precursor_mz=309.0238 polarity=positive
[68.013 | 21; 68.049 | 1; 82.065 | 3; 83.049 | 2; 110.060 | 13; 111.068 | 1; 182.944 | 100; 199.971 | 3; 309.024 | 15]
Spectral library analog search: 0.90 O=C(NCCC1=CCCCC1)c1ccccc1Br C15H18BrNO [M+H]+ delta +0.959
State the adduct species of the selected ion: [M+H]+
Calculate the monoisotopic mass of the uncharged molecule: 308.0160
Top-ranked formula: C13H13BrN2O2
Interpreted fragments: 199.971 C7H7BrNO+; 182.944 C7H4BrO+; 110.060 C6H8NO+; 68.013 C3H2NO+
Number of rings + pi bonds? 8
Proposed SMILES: O=C1C=C(NNC(=O)c2ccccc2Br)CCC1
Which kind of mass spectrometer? Orbitrap ID-X
Energy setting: NCE 30
